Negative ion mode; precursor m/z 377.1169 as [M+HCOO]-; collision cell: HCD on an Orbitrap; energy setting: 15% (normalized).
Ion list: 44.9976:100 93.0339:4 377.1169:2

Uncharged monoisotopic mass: 332.1195. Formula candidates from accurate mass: C11H21N6O2PS (+0.8 ppm), C17H20N2O3S (-2.3 ppm), C10H17FN8O2S (+2.3 ppm); 38 CHNOPSFCl formulas within 5 ppm. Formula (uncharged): C17H20N2O3S. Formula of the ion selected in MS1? C18H21N2O5S-. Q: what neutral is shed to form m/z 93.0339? C12H16N2O4S. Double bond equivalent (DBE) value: 9. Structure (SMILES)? CC(=O)c1ccc(CCNC(=O)NCCOc2ccccc2)s1.
